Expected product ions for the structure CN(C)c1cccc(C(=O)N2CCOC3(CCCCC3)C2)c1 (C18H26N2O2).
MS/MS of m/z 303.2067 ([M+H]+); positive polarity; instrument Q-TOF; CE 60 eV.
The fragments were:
tall [> 30 %]: 77.039 [C6H5+], 91.055 [C7H7+], 105.058 [C7H7N+], 120.082 [C8H10N+]
medium [5–30 %]: 79.055 [C6H7+], 92.050 [C6H6N+], 93.070 [C7H9+], 95.086 [C7H11+], 103.055 [C8H7+], 104.050 [C7H6N+], 107.073 [C7H9N+], 118.066 [C8H8N+], 119.073 [C8H9N+], 134.098 [C9H12N+], 148.077 [C9H10NO+]
short [≤ 5 %]: 147.093 [C9H11N2+]
